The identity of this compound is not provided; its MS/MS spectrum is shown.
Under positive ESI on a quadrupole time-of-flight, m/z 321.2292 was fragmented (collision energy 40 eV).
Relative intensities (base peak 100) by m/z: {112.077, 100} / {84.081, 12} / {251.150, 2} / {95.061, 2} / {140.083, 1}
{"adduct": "[M+H]+", "formula": "C17H28N4O2", "smiles": "CCc1c(NC(=O)C2CCCC(=O)N2C)cnn1C(CC)CC"}
